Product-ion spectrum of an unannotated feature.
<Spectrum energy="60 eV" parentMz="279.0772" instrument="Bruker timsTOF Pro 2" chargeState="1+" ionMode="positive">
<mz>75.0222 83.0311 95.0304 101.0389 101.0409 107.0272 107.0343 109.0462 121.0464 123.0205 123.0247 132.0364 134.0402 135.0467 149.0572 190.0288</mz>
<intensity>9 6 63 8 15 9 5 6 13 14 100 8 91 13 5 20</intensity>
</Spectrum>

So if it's [M+H]+, the molecule itself is 279.0772 - 1.0073 = 278.0699 Da.
Mass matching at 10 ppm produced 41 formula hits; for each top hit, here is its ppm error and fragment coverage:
C13H11FN2O4 -1.3 ppm, 100%
C7H12FN6O3P +2.4 ppm, 95%
C8H14N4O5S +5.2 ppm, 93%
C7H15N6O2PS -5.6 ppm, 92%
C9H7FN8O2 +8.4 ppm, 99%
Tie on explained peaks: C13H11FN2O4 vs C9H7FN8O2. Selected C13H11FN2O4 at -1.3 ppm, RDBE 9.
Product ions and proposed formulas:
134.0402 C8H5FN+, loss of C5H7NO4
109.0462 C7H6F+, loss of C6H6N2O4; fluorobenzyl
95.0304 C6H4F+, loss of C7H8N2O4
75.0222 C6H3+, loss of C7H9FN2O4
Cleavage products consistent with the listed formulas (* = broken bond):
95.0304 *c1ccc(F)cc1
75.0222 *c1ccc(*)cc1
What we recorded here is 3-{[5-(4-fluorophenyl)-1,2-oxazol-3-yl]formamido}propanoic acid, with formula C13H11FN2O4 and SMILES O=C(O)CCNC(=O)c1cc(-c2ccc(F)cc2)on1.
